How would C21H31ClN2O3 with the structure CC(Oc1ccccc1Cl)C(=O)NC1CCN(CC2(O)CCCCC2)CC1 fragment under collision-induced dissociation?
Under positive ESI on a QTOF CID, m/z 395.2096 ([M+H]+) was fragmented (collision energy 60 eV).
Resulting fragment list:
         m/e    intensity        label
======================================
     193.170           66    C12H21N2+
     178.159           47     C12H20N+
     176.144           41     C12H18N+
     164.144           41     C11H18N+
     138.128           70      C9H16N+
     120.081           53      C8H10N+
      95.086          100       C7H11+
      82.065           40       C5H8N+
Collision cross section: 197.3
